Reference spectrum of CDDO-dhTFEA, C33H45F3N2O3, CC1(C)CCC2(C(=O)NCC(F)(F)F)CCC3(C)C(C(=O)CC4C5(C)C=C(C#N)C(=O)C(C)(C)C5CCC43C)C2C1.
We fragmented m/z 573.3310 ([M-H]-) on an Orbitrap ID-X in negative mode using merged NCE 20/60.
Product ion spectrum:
≤ 5 %: 172.0765 [C11H10NO-],241.1591 [C17H21O-],418.2742 [C28H36NO2-] | 5–30 %: 146.0610 [C9H8NO-],432.2897 [C29H38NO2-],446.3052 [C28H39F3N-],543.2828 [C31H38F3N2O3-] | > 30 %: 573.3289 [C33H44F3N2O3-]
